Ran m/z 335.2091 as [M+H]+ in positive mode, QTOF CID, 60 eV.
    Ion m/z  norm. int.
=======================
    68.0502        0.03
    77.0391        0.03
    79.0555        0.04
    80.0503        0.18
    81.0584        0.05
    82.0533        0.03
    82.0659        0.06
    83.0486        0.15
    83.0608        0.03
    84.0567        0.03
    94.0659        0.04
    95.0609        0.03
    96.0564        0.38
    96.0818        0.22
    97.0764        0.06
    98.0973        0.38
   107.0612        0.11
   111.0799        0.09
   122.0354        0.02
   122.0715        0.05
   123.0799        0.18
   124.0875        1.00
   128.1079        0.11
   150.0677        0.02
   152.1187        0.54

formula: C17H26N4O3
smiles: CCn1nc(NC(=O)CN2CCCCC(OC)C2=O)cc1C1CC1
